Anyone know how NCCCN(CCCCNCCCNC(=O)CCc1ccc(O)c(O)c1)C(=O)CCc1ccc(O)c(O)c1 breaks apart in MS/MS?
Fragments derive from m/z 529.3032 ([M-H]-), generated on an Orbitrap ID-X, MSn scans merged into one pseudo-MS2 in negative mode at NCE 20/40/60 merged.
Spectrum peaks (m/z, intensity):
41.0031:9[C2HO-] 41.9984:9[CNO-] 58.0297:36[C2H4NO-] 65.0032:4[C4HO-] 93.0346:34[C6H5O-] 109.0291:5[C6H5O2-] 115.0875:29[C5H11N2O-] 121.0295:59[C7H5O2-] 122.0373:2[C7H6O2-] 137.0607:4[C8H9O2-] 163.0393:4[C9H7O3-] 170.1663:2[C9H20N3-] 186.1610:4[C9H20N3O-] 228.1707:3 243.2189:47[C12H27N4O-] 365.2555:100[C19H33N4O3-] 407.2662:15[C21H35N4O4-] 529.3029:16[C28H41N4O6-]
